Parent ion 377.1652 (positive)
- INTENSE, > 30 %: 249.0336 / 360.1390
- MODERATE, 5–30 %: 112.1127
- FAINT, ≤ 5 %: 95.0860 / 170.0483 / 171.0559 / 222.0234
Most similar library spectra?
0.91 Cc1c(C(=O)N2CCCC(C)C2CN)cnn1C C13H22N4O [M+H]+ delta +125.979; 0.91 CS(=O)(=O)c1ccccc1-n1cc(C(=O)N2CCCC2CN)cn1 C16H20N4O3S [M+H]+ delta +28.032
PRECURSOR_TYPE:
[M+H]+
What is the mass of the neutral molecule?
376.1569
Determine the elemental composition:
C18H24N4O3S
Calculate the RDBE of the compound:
9
Groups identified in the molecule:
amide; sulfone; primary amine; benzene ring; piperidine; pyrazole
Q: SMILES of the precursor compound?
CC1CCCN(C(=O)c2cnn(-c3ccccc3S(C)(=O)=O)c2)C1CN
Compound:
1-{1-[1-(2-methanesulfonylphenyl)-1H-pyrazole-4-carbonyl]-3-methylpiperidin-2-yl}methanamine
Instrument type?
Bruker timsTOF Pro 2
Which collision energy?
40 eV
CCS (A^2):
195.5
